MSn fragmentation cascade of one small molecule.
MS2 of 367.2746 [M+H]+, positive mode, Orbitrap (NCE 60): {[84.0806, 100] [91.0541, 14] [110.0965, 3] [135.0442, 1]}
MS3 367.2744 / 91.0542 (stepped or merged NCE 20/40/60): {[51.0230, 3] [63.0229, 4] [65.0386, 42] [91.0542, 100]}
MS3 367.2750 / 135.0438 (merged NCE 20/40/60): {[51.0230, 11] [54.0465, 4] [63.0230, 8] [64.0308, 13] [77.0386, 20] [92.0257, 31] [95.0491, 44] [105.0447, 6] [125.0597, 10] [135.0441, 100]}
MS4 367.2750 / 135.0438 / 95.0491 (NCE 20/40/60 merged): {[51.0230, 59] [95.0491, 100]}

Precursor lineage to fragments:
C24H35N2O+, minus C17H28N2O gives C7H7+
FORMULA	C24H34N2O
SMILES	CC(C)COCC(CN(Cc1ccccc1)c1ccccc1)N1CCCC1
NAME	bepridil
